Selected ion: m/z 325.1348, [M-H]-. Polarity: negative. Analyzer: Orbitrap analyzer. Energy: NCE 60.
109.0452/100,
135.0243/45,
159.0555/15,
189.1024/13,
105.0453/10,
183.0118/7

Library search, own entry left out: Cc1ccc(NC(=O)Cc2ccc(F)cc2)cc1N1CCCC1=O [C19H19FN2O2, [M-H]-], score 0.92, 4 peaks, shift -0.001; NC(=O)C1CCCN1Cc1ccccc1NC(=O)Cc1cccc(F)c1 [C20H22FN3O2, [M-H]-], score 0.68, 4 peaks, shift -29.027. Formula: C19H19FN2O2. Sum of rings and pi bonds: 11. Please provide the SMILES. O=C(Cc1ccc(F)cc1)Nc1ccc(N2CCCCC2=O)cc1.
